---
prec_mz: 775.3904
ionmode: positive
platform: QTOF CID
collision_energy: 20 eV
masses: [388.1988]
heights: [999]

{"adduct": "[2M+H]+", "neutral_mass": "387.1907", "formula": "C19H25N5O4", "precursor_ion": "C38H51N10O8+"}
